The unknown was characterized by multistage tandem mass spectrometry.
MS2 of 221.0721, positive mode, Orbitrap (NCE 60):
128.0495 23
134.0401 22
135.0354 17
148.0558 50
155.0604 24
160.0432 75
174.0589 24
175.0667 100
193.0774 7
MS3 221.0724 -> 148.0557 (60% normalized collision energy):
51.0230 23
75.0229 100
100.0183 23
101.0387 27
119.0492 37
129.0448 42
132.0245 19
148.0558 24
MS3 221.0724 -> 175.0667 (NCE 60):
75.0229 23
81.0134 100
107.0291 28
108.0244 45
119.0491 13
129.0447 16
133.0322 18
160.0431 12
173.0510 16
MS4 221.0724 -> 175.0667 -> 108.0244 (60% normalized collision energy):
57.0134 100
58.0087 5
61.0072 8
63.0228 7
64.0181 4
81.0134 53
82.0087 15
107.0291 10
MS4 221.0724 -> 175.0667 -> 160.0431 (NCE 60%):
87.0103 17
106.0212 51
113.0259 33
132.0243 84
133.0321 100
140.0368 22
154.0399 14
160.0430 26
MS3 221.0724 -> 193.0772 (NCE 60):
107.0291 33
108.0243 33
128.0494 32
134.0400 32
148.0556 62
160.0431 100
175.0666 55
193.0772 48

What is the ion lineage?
C11H10FN2O2+ -(CH2O2)-> C10H8FN2+ -(CH3)-> C9H5FN2+
C11H10FN2O2+ -(CO)-> C10H10FN2O+
ADDUCT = [M+H]+
FORMULA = C11H9FN2O2
SMILES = c1(C)nc2cc(F)cc(C(=O)O)c2nc1C
NAME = 7-fluoro-2,3-dimethylquinoxaline-5-carboxylic acid
